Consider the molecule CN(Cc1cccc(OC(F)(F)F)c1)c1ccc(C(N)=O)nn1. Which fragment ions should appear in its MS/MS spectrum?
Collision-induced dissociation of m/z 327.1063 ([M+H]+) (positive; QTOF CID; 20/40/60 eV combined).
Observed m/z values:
175.0373 (999, C8H6F3O+), 327.1075 (700, C14H14F3N4O2+), 109.0453 (389), 83.0295 (161), 136.0511 (104, C6H6N3O+), 310.0800 (83, C14H11F3N3O2+), 68.9951 (52, CF3+), 108.0561 (31, C5H6N3+)
Ion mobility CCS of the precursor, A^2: 170.4
